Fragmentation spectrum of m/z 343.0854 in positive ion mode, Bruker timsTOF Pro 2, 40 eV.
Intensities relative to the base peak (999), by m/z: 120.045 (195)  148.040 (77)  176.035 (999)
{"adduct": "[M+H]+", "formula": "C18H15ClN2O3", "smiles": "Cn1c(=O)oc2c(C(=O)N3CCc4c(Cl)cccc4C3)cccc21", "name": "7-(5-chloro-1,2,3,4-tetrahydroisoquinoline-2-carbonyl)-3-methyl-2,3-dihydro-1,3-benzoxazol-2-one"}
